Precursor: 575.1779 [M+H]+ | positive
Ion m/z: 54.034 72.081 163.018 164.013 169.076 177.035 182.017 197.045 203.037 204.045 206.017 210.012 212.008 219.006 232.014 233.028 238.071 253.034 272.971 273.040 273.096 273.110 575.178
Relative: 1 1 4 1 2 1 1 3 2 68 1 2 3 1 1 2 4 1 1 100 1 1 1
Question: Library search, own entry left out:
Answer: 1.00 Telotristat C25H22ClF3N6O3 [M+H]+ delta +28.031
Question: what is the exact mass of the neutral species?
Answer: 574.1707
Question: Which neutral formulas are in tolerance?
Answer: C27H26ClF3N6O3 (-0.1 ppm), C25H30F4N4O3S2 (+1.9 ppm), C15H38Cl2FN10O2PS2 (-2.3 ppm), C24H32ClF5N2O4S (+2.6 ppm), C22H28F6N4O5S (+3.8 ppm); 382 CHNOPSFCl formulas within 5 ppm
Question: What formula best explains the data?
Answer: C27H26ClF3N6O3
Question: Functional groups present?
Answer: ester; primary amine; benzene ring; pyrazole; pyrimidine; trifluoromethyl; aryl chloride
Question: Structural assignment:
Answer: NC(Cc1ccc(-c2cc(OC(c3ccc(Cl)cc3-n3ccc(C)n3)C(F)(F)F)nc(N)n2)cc1)C(=O)OCC
Question: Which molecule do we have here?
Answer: Telotristat ethyl
Question: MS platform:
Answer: Orbitrap ID-X
Question: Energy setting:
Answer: stepped or merged NCE 20/30/60
